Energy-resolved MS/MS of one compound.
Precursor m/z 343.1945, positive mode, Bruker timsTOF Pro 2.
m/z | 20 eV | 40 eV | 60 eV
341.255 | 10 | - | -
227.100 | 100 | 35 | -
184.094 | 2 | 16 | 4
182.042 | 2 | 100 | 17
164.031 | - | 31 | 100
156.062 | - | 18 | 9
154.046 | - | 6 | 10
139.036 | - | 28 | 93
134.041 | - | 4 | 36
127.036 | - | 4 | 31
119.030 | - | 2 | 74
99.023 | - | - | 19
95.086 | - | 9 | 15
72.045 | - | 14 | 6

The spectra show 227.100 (C11H13F2N2O+) as the strongest signal at low energy, with 164.031 (C9H4F2N+) taking its place at high energy.
Adduct	[M+H]+
Formula	C16H24F2N4O2
Smiles	CC(NC(=O)NCC(c1c(F)cccc1F)N(C)C)C(=O)N(C)C
